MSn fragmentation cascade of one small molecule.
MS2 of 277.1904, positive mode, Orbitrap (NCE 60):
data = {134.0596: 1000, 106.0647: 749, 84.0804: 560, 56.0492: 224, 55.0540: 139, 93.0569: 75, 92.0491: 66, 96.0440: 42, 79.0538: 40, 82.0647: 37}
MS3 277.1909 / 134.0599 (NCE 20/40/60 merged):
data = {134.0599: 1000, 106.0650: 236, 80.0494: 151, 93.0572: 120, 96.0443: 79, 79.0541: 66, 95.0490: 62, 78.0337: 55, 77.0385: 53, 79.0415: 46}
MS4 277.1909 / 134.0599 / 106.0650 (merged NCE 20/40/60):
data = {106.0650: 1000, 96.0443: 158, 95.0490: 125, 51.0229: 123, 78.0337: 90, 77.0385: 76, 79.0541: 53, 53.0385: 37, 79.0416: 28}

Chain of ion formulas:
C16H25N2O2+, minus C8H17NO gives C8H8NO+, minus CO gives C7H8N+
Which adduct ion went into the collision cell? [M+H]+. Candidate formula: C16H24N2O2. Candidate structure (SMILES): CC(C)OC1CCN(C(=O)CCc2cccnc2)CC1.
